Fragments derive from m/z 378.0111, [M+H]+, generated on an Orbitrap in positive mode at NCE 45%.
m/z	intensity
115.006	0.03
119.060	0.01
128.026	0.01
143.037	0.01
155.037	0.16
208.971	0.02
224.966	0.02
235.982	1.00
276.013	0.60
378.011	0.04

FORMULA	C15H13BrClN5
FRAGMENTS	276.013 C12H11BrN3+; 235.982 C9H7BrN3+; 155.037 C7H8ClN2+; 115.006 C4H4ClN2+
SMILES	Clc1cnn(CC2CN(c3ncc4cc(Br)ccc4n3)C2)c1
